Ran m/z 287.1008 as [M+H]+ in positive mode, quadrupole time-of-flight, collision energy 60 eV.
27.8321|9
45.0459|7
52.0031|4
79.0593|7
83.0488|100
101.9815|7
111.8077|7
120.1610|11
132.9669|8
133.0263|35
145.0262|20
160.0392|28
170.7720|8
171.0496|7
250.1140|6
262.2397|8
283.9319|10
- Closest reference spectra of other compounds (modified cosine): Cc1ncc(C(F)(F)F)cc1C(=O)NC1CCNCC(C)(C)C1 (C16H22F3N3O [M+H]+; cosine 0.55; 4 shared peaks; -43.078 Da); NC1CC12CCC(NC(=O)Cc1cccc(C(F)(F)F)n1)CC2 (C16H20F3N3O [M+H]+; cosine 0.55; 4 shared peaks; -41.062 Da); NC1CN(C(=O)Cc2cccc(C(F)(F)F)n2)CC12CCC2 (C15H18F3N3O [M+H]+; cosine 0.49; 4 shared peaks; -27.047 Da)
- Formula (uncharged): C13H13F3N2O2
- Assigned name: 2-(cyclobutylformamido)-N-(2,3,4-trifluorophenyl)acetamide
- What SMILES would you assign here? O=C(CNC(=O)C1CCC1)Nc1ccc(F)c(F)c1F
